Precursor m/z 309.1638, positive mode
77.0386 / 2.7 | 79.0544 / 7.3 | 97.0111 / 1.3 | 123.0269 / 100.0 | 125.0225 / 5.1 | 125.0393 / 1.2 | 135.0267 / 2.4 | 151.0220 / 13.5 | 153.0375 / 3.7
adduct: [M+H]+
neutral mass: 308.1558
candidate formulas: C14H18F2N6 (+1.4 ppm), C16H24N2O2S (+2.2 ppm), C13H22F6O (-3.1 ppm), C15H29ClO2S (-3.7 ppm), C8H21ClN10O (-7.5 ppm); 27 CHNOPSFCl formulas within 10 ppm
formula: C16H24N2O2S
smiles: CCC(O)CN1CCN(C(=O)c2sccc2C2CC2)CC1
instrument: Bruker timsTOF Pro 2
collision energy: 40 eV
ccs: 177.9
